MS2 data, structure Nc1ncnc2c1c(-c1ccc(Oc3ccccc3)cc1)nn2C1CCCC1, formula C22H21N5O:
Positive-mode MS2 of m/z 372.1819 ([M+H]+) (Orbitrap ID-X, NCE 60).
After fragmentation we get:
TALL [>30%]: m/z 304.1202 [C17H14N5O+]
MEDIUM [5-30%]: m/z 183.0793 / 184.0746 / 209.0462 [C11H5N4O+] / 210.0779 [C11H8N5+] / 211.0858 / 277.1093 [C16H13N4O+] / 287.0938 [C17H11N4O+]
